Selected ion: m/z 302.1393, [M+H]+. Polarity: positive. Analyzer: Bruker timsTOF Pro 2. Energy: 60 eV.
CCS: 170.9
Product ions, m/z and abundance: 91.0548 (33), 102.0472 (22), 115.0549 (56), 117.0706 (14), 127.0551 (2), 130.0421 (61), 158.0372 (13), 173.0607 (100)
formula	C17H19NO4
smiles	c1cc(CC)cc2c(C(=O)N3CCCC(C(=O)O)C3)coc12
